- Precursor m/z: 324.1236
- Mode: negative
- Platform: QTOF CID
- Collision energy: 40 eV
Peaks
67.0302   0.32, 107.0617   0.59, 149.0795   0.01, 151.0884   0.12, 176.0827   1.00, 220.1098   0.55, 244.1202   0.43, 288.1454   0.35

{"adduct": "[M+Cl]-", "neutral_losses": "ClH (hydrogen chloride) to 288.1454", "formula": "C14H19N5O2", "smiles": "CC1Cc2c(C(=O)NCCn3ccnc3)n[nH]c2C(C)O1"}
